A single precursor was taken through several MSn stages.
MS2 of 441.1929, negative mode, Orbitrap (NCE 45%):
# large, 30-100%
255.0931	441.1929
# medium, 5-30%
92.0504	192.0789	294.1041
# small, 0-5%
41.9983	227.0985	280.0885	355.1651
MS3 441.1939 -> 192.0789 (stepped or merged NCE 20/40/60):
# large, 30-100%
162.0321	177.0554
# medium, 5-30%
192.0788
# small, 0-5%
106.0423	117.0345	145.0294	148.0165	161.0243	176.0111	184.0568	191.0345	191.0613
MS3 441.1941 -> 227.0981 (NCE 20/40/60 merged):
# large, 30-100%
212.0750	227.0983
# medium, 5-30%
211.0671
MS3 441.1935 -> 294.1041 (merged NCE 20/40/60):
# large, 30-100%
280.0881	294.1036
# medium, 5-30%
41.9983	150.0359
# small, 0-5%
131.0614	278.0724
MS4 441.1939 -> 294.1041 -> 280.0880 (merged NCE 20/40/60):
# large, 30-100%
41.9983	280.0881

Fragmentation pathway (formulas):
C23H26FN4O4- -(C9H14N2O4)-> C14H12FN2-
ADDUCT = [M-H]-
FORMULA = C23H27FN4O4
SMILES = C1CN(CC(O)CNC(=O)c2c(C)[nH]c(C=C3C(=O)Nc4ccc(F)cc43)c2C)CCO1
